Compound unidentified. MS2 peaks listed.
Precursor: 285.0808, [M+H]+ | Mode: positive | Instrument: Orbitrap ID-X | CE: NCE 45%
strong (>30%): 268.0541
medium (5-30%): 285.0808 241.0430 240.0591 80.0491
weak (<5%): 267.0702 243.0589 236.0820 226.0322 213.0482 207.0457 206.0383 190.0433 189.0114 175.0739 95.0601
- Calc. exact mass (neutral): 284.0732
- Which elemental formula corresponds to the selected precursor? C14H13N4OS+
- Interpreted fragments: 268.0541 C14H10N3OS+; 267.0702 C14H11N4S+; 240.0591 C13H10N3S+; 206.0383 C9H8N3OS+; 175.0739 C9H9N3O+; 80.0491 C5H6N+
- Composition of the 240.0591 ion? C13H10N3S+
- Annotated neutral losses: H3N (ammonia) to 268.0541; H2O (water) to 267.0702
- Formula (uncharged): C14H12N4OS
- Count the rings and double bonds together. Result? 11
- Compound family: Organoheterocyclic compounds > Diazanaphthalenes > Benzodiazines
- Annotated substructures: benzene ring, pyridine, pyrimidine
- Structure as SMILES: Cc1ccc2[nH]c(N)nc(=O)c2c1Sc1ccncc1
- Which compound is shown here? Nolatrexed
